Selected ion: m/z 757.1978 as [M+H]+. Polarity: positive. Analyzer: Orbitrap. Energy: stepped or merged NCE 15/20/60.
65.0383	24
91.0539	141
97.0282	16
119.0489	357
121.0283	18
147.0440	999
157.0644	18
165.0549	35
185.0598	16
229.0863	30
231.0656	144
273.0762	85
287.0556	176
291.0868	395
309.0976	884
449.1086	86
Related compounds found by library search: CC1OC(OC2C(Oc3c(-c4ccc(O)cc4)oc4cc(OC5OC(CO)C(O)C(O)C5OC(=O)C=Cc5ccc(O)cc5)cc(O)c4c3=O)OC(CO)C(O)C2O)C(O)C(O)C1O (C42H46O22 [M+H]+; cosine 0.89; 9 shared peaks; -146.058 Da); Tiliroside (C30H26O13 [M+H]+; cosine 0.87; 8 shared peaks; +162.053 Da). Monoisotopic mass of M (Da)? 756.1902. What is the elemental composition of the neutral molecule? C36H36O18. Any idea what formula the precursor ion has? C36H37O18+. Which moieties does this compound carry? ester; phenol; alcohol; glycoside; benzene ring. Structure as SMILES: O=C(C=Cc1ccc(O)cc1)OC1C(Oc2c(-c3ccc(O)cc3)oc3cc(OC4OC(CO)C(O)C(O)C4O)cc(O)c3c2=O)OC(CO)C(O)C1O. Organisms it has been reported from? Ononis vaginalis, Allium victorialis.
